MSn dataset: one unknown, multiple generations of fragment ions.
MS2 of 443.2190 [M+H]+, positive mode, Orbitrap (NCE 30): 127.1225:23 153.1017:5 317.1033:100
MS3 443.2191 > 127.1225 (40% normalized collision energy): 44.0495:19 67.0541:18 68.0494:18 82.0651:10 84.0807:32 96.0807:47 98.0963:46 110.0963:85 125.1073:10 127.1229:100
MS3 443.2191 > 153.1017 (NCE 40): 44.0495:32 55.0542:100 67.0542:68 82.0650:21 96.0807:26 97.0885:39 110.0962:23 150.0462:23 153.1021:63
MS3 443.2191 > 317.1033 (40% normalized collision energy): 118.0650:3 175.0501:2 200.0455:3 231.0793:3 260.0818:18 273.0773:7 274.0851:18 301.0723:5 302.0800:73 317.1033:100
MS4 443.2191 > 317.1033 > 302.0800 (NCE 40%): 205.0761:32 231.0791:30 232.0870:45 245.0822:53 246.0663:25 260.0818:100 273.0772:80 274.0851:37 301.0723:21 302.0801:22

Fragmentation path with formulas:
C25H27N6O2+ -(C18H12N4O2)-> C7H15N2+
C25H27N6O2+ -(C17H14N4O)-> C8H13N2O+
C25H27N6O2+ -(C7H14N2)-> C18H13N4O2+ -(CH3)-> C17H10N4O2+
Question: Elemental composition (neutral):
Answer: C25H26N6O2
Question: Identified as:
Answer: Theliatinib
Question: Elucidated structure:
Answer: N1(C(=O)Nc2cc3c(Nc4cccc(C#C)c4)ncnc3cc2OC)CC2CCN(C)C2C1
